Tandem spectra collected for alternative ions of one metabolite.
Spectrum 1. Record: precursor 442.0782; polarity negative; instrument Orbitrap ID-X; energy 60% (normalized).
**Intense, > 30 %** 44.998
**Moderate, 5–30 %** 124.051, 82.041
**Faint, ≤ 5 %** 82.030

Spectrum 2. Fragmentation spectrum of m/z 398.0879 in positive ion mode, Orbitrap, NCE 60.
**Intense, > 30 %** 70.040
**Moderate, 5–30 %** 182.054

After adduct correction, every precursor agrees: 397.0800 from 442.0782 as [M+HCOO]-; 397.0806 from 398.0879 as [M+H]+.
FORMULA: C18H15ClF3N3O2
FRAGMENTS: from the [M+HCOO]- precursor, 124.051 C5H6N3O-; 82.041 C3H4N3-
CLASS: Benzenoids > Benzene and substituted derivatives > Diphenylethers
SMILES: CC(O)(Cn1cncn1)c1ccc(Oc2ccc(Cl)cc2)cc1C(F)(F)F
NAME: Mefentrifluconazole
